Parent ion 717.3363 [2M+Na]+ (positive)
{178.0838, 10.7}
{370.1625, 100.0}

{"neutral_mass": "347.1733", "formula": "C19H25NO5", "precursor_ion": "C38H50N2NaO10+", "smiles": "COc1cccc(C(C)(CC(=O)O)NC(=O)C2CC23CCOCC3)c1", "instrument": "Bruker timsTOF Pro 2", "collision_energy": "20/40/60 eV combined", "ccs": "253.8"}
